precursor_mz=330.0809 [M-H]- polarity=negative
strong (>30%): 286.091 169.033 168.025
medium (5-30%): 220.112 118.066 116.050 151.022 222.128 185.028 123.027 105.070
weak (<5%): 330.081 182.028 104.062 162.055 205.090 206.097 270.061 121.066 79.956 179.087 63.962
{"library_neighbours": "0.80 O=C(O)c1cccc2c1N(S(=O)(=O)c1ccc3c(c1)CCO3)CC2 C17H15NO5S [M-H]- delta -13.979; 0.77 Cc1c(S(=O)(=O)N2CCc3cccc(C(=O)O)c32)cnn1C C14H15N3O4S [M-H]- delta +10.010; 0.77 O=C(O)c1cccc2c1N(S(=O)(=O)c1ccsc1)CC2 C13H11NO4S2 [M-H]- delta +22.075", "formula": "C17H17NO4S", "precursor_ion": "C17H16NO4S-", "smiles": "Cc1ccc(C)c(S(=O)(=O)N2CCc3cccc(C(=O)O)c32)c1", "instrument": "Bruker timsTOF Pro 2", "collision_energy": "stepped 20/40/60 eV", "ccs": "191.5"}
